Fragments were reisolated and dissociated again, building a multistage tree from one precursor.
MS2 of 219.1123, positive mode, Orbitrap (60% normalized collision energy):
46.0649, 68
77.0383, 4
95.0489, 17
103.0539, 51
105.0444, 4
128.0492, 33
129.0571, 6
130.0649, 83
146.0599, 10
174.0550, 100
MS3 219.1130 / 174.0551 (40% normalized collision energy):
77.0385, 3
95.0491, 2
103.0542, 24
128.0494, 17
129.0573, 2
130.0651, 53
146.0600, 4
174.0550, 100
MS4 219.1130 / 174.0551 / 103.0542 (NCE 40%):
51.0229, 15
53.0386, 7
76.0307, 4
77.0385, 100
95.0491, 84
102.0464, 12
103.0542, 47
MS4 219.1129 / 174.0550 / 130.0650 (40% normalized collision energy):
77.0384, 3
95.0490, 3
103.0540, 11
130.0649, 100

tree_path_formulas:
C12H15N2O2+, minus C2H7N gives C10H8NO2+, minus CO2 gives C9H8N+
ADDUCT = [M+H]+
FORMULA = C12H14N2O2
SMILES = CN(C)Cc1c[nH]c2ccc(C(=O)O)cc12
